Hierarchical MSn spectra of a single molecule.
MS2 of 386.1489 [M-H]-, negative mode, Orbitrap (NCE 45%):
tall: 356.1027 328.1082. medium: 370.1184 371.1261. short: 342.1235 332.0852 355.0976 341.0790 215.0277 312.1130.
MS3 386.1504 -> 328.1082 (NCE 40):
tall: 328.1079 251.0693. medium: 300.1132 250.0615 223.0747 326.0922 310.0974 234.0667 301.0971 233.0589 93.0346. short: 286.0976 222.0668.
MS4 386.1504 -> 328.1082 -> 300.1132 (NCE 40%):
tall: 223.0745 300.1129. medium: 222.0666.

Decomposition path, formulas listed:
C23H20N3O3- -(C3H6O)-> C20H14N3O2- -(CO)-> C19H14N3O-
Q: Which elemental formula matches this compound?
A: C23H21N3O3
Q: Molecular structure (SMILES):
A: COc1cc2ncnc(Nc3ccc(Oc4ccccc4)cc3C)c2cc1OC
Q: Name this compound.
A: APS-2-79
